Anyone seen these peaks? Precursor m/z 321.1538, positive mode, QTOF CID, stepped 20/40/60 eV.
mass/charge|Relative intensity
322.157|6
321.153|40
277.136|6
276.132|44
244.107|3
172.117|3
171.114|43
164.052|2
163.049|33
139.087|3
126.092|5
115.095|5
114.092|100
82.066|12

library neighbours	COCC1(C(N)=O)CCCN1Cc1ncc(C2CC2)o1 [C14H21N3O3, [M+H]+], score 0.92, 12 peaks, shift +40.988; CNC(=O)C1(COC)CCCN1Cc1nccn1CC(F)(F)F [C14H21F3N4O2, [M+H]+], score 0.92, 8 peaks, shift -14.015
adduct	[M+H]+
formula	C13H19F3N4O2
fragments	276.132 C12H17F3N3O+, 171.114 C8H15N2O2+, 163.049 C6H6F3N2+, 114.092 C6H12NO+, 82.066 C5H8N+
smiles	COCC1(C(N)=O)CCCN1Cc1nccn1CC(F)(F)F
name	2-(methoxymethyl)-1-{[1-(2,2,2-trifluoroethyl)-1H-imidazol-2-yl]methyl}pyrrolidine-2-carboxamide
